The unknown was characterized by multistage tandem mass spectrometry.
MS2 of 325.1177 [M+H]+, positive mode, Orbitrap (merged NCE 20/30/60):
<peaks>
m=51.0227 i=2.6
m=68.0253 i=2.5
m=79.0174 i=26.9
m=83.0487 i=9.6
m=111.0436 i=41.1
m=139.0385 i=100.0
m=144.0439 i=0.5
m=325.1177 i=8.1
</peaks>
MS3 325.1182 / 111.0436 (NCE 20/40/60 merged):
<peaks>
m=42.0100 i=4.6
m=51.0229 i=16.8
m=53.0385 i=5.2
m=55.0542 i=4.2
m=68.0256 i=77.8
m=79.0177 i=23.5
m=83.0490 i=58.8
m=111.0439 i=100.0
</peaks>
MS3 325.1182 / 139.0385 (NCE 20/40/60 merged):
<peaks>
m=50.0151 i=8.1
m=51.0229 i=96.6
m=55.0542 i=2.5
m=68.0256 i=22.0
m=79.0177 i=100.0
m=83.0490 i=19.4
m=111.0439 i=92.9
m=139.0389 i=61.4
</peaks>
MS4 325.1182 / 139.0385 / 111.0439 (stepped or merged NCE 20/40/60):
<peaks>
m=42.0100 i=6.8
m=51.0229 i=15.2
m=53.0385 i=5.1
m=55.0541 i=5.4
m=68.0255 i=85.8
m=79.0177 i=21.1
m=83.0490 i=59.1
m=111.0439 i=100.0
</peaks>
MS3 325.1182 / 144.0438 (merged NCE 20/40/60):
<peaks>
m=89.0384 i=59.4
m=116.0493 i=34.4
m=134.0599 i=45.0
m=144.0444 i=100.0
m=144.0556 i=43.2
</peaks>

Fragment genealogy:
C18H17N2O4+, minus C12H10N2O2 gives C6H7O2+
C18H17N2O4+, minus C11H10N2O gives C7H7O3+, minus CO gives C6H7O2+
FORMULA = C18H16N2O4
SMILES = COC(=O)c1ccc(Cn2cnc(-c3ccc(C)cc3)cc2=O)o1
